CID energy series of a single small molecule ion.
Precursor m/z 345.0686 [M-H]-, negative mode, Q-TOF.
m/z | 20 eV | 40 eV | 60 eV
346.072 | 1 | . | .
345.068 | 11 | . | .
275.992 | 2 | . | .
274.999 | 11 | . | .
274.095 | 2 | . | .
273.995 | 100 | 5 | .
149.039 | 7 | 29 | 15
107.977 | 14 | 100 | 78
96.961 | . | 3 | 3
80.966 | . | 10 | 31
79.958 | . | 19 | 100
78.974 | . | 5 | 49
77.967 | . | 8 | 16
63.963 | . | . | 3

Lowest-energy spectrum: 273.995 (C10H9ClNO4S-) on top. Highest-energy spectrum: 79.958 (O3S-) on top.
Which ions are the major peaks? 273.995 C10H9ClNO4S-; 149.039 C4H9N2O2S-; 79.958 O3S-; 78.974 HNO2S-; 77.967 NO2S-. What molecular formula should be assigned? C14H19ClN2O4S. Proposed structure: O=C(O)C(CNS(=O)(=O)N1CCCC1)Cc1cccc(Cl)c1.
